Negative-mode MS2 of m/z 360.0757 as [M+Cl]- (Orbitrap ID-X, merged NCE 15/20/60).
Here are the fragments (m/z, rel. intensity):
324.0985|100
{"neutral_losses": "ClH (hydrogen chloride) to 324.0985", "formula": "C17H15N3O4", "smiles": "Cc1ccc(CC(=O)Nc2cccc(-n3ccc(C(=O)O)n3)c2)o1"}
